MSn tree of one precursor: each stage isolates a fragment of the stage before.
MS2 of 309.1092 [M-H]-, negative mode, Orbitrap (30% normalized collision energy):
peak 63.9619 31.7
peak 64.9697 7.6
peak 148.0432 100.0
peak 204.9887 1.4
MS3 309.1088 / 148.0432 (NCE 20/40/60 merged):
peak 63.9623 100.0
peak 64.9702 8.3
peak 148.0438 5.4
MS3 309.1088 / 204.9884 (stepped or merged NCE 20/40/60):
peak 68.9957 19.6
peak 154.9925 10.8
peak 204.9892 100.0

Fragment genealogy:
C12H19F2N2O3S-, minus C7H9F2NO gives C5H10NO2S-
- Anyone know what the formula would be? C12H20F2N2O3S
- Compound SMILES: C1CC(NC(=O)N2CCCS(=O)(=O)CC2)CCC1(F)F
